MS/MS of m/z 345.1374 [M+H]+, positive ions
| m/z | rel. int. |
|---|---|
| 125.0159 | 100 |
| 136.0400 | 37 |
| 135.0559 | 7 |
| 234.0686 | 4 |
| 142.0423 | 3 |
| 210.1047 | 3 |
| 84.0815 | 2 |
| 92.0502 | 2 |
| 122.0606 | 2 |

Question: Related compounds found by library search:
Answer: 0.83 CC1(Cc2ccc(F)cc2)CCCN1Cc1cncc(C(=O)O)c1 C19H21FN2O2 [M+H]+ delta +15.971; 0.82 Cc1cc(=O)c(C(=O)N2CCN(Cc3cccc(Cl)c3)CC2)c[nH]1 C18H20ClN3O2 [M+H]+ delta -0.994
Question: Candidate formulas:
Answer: C11H19F3N4O5 (-1.8 ppm), C19H21ClN2O2 (+2.8 ppm), C14H27ClFO4P (-5.3 ppm), C13H20N4O7 (-8.9 ppm); 72 CHNOPSFCl formulas within 10 ppm
Question: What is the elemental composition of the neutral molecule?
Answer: C19H21ClN2O2
Question: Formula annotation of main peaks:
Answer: 234.0686 C13H13ClNO+; 136.0400 C7H6NO2+; 135.0559 C7H7N2O+; 125.0159 C7H6Cl+
Question: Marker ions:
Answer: 125.0159 = chlorobenzyl
Question: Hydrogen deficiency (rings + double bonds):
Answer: 10
Question: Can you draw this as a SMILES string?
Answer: Cc1cc(=O)c(C(=O)N(Cc2ccccc2Cl)C2CCCC2)c[nH]1
Question: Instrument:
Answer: Bruker timsTOF Pro 2
Question: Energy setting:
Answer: 40 eV
Question: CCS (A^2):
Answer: 180.9
